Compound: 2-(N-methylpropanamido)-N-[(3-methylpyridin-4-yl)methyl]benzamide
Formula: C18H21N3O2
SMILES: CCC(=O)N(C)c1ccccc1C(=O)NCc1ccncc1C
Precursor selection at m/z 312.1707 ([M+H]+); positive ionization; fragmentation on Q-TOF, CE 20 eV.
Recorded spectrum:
**Major (above 30% of base peak)** 134.060 [C8H8NO+] 190.087 [C11H12NO2+] 256.145 [C15H18N3O+]
**Moderate (5-30%)** 123.092 [C7H11N2+] 312.171 [C18H22N3O2+]
CCS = 171.6
